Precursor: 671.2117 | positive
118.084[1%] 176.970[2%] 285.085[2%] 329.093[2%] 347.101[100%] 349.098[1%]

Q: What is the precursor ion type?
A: [2M+Na]+
Q: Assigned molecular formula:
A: C18H16N2O4
Q: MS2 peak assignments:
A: 347.101 C18H16N2NaO4+
Q: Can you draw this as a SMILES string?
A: O=C(Nc1ccccc1O)c1ccc(CN2C(=O)CCC2=O)cc1
Q: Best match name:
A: 4-[(2,5-dioxopyrrolidin-1-yl)methyl]-N-(2-hydroxyphenyl)benzamide
Q: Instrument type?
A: Bruker timsTOF Pro 2
Q: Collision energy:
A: stepped 20/40/60 eV
